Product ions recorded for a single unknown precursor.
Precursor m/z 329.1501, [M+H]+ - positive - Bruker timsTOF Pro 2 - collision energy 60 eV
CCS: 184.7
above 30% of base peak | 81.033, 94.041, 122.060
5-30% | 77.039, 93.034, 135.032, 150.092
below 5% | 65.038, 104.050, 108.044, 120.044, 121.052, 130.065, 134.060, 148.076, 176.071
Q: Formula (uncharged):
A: C18H20N2O4
Q: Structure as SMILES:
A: CCOc1ccc(N2CC(C(=O)NCc3ccco3)CC2=O)cc1
